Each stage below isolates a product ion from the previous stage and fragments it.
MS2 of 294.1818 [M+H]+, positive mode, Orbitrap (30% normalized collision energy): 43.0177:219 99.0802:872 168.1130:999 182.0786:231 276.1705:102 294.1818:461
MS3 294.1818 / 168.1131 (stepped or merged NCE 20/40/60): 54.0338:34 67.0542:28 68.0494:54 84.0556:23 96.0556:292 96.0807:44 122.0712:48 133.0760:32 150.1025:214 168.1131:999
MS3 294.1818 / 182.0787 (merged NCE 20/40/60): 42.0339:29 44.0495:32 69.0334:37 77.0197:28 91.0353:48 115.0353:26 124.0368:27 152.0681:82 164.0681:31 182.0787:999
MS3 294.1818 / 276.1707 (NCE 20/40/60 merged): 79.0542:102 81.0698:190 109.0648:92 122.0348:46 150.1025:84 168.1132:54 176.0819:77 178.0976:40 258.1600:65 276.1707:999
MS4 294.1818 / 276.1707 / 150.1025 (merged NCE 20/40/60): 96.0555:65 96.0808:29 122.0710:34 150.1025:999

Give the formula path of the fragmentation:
C15H24N3O3+, minus C7H10O2 gives C8H14N3O+
C15H24N3O3+, minus H2O gives C15H22N3O2+, minus C7H10O2 gives C8H12N3+
{"formula": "C15H23N3O3", "smiles": "CC1CC(C)C(C(=O)Nc2cc(C3CCCOC3)[nH]n2)O1", "name": "3,5-dimethyl-N-[5-(oxan-3-yl)-1H-pyrazol-3-yl]oxolane-2-carboxamide"}
